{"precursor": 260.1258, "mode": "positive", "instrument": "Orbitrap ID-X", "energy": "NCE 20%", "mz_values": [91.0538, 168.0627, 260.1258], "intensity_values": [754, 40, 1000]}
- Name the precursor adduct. [M+H]+
- So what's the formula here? C13H16F3NO
- Note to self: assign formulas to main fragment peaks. 168.0627 C6H9F3NO+, 91.0538 C7H7+
- Identify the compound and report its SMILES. N1(Cc2ccccc2)CC(CO)C(C(F)(F)F)C1
